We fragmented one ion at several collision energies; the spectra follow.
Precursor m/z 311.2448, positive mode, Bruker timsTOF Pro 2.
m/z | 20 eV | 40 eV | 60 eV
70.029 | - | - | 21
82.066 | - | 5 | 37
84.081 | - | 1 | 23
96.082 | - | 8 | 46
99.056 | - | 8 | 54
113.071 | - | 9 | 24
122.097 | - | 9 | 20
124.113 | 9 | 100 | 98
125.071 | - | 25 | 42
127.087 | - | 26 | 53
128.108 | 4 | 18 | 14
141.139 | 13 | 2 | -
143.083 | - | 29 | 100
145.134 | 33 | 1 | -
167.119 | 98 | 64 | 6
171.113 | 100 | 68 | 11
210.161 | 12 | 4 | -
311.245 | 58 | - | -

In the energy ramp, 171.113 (C8H15N2O2+) starts as the base peak and 143.083 (C6H11N2O2+) ends as it.
{"adduct": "[M+H]+", "fragments": "210.161 C11H20N3O+; 171.113 C8H15N2O2+; 167.119 C9H15N2O+; 145.134 C7H17N2O+; 143.083 C6H11N2O2+; 141.139 C8H17N2+; 128.108 C7H14NO+; 127.087 C6H11N2O+", "formula": "C16H30N4O2", "smiles": "C1(NC(=O)NCCN2CCCOCC2)CCN(CC=C)CC1", "name": "1-[2-(1,4-oxazepan-4-yl)ethyl]-3-[1-(prop-2-en-1-yl)piperidin-4-yl]urea"}
